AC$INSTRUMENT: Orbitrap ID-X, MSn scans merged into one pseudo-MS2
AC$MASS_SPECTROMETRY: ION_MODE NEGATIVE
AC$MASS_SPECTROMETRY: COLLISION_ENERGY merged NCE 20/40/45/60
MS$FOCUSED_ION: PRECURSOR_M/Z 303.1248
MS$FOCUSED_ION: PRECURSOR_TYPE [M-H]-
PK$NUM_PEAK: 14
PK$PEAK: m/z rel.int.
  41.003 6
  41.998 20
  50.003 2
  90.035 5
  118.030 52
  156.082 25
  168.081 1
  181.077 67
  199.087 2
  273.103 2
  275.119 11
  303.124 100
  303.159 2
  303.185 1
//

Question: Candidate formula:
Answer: C18H16N4O
Question: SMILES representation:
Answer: Cc1ccc2nc(C)c(C(=O)NN=Cc3cccnc3)cc2c1
